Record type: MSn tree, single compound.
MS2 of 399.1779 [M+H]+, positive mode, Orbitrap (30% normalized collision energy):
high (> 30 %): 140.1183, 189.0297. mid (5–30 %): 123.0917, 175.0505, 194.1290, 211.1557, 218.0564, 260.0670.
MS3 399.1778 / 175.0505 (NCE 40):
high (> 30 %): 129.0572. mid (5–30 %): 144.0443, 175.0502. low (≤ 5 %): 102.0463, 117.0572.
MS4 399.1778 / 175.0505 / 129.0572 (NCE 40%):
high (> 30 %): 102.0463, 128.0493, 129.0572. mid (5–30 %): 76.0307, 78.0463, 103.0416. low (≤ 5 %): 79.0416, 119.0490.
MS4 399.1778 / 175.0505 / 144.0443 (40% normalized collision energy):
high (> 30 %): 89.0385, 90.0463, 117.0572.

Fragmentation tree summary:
C19H23N6O4+, minus C10H16N4O2 gives C9H7N2O2+, minus NO2 gives C9H7N+
C19H23N6O4+, minus C10H16N4O2 gives C9H7N2O2+, minus HNO gives C9H6NO+
Q: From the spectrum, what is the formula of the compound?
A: C19H22N6O4
Q: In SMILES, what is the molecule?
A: Cc1[nH]ncc1CCCNC(=O)CCNC(=O)c1cc2cccc([N+](=O)[O-])c2[nH]1
